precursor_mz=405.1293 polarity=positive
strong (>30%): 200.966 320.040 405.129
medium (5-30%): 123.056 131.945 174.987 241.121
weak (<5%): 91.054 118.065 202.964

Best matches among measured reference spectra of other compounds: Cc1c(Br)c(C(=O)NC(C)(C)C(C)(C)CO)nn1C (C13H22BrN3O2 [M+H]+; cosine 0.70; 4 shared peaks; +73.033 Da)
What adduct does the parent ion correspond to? [M+H]+
Based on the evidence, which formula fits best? C19H25BrN4O
Precursor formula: C19H26BrN4O+
Which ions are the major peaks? 320.040 C14H15BrN3O+, 241.121 C14H15N3O+, 200.966 C6H6BrN2O+, 174.987 C5H8BrN2+, 123.056 C6H7N2O+
What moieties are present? amide, tertiary amine, benzene ring, piperidine, pyrazole, aryl bromide
Inferred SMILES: Cc1nn(C)c(C(=O)NCc2ccc(CN3CCCCC3)cc2)c1Br
Compound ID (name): 4-bromo-1,3-dimethyl-N-({4-[(piperidin-1-yl)methyl]phenyl}methyl)-1H-pyrazole-5-carboxamide
MS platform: Bruker timsTOF Pro 2
Energy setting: stepped 20/40/60 eV
CCS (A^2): 198.5
